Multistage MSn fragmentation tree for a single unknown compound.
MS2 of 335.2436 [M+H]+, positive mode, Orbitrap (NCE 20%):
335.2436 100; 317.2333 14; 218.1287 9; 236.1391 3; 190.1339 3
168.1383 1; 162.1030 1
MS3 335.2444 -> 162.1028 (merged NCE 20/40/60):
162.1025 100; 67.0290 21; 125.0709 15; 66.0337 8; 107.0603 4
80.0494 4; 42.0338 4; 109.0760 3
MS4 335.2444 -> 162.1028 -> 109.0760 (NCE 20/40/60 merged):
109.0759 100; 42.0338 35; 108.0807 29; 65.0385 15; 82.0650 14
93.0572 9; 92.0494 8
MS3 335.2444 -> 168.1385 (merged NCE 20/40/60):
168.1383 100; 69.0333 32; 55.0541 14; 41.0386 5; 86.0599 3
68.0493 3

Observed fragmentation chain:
C18H31N4O2+ -(C9H19NO2)-> C9H12N3+ -(C3H3N)-> C6H9N2+
C18H31N4O2+ -(C8H13N3O)-> C10H18NO+
1. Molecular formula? C18H30N4O2
2. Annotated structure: CCC(C)C(CO)NC(=O)C1CCCN(c2nc(C)cc(C)n2)C1
